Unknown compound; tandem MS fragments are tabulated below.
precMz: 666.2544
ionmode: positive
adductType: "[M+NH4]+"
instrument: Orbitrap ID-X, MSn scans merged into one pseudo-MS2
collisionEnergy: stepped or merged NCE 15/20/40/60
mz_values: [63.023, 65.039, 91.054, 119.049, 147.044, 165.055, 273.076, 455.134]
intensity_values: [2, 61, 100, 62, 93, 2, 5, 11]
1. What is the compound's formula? C35H36O12
2. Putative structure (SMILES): c1(C=CC(=O)OCC2OC(OC3Cc4cc(O)cc(O)c4C(C)C3)C(O)C(O)C2OC(=O)C=Cc2ccc(O)cc2)ccc(O)cc1
3. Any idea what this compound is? feroxin B
